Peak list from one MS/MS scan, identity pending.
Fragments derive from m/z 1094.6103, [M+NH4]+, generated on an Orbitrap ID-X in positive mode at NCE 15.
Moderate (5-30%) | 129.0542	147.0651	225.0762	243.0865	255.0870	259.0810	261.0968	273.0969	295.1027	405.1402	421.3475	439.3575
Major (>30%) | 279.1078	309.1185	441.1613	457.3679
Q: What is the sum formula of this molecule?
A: C53H88O22
Q: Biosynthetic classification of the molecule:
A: Terpenoids > Triterpenoids
Q: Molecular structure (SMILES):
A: CC1OC(OC2C(OC3COC(OC4CCC5(C)C(CCC6(C)C5CCC57OCC8(CCC(C)(CO)CC85)C(O)CC67C)C4(C)C)C(OC4OC(CO)C(O)C(O)C4O)C3O)OC(CO)C(O)C2O)C(O)C(O)C1O
Q: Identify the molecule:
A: ardisicrenoside A
Q: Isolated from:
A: Ardisia japonica, Ardisia crenata, Ardisia mamillata
